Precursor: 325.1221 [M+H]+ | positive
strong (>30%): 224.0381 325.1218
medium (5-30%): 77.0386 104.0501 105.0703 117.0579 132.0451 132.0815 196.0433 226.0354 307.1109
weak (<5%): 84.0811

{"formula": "C15H20N2O4S", "fragments": "307.1109 C15H19N2O3S+; 224.0381 C10H10NO3S+; 104.0501 C7H6N+", "smiles": "O=C(c1cccc(N2CCCS2(=O)=O)c1)N1CCCC(O)C1", "name": "2-[3-(3-hydroxypiperidine-1-carbonyl)phenyl]-1lambda6,2-thiazolidine-1,1-dione", "instrument": "Bruker timsTOF Pro 2", "collision_energy": "stepped 20/40/60 eV", "ccs": "169.3"}
